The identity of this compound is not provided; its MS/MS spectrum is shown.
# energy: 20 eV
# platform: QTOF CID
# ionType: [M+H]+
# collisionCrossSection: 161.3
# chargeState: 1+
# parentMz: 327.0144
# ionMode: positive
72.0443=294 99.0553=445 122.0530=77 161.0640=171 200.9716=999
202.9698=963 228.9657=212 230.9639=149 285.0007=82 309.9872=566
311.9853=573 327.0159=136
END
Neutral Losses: H3N (ammonia) to 309.9872
Formula: C13H12BrFN2O2
Smiles: Cc1oncc1NC(=O)CCc1cc(F)ccc1Br
Name: 3-(2-bromo-5-fluorophenyl)-N-(5-methyl-1,2-oxazol-4-yl)propanamide
